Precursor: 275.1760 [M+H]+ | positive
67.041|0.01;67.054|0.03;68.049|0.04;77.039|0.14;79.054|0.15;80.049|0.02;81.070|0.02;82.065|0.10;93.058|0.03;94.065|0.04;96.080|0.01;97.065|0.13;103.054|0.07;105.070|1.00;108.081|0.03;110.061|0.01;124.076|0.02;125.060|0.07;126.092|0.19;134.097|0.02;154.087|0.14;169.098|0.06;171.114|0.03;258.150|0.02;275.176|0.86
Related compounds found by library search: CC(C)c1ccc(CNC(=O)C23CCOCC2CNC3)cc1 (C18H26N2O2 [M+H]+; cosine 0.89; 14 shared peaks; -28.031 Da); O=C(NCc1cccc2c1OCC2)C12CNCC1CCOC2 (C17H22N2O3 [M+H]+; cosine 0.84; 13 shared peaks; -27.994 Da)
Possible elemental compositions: C16H22N2O2 (+2.2 ppm), C14H27O3P (-3.9 ppm), C11H22F4N2O (+6.9 ppm); 8 CHNOPSFCl formulas within 10 ppm
Give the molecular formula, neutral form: C16H22N2O2
What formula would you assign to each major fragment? 126.092 C7H12NO+, 105.070 C8H9+, 79.054 C6H7+
Structure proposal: C12CCOCC1(C(=O)NCc1ccc(C)cc1)CNC2
Instrument: Bruker timsTOF Pro 2
Collision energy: stepped 20/40/60 eV
Collision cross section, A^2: 170.4
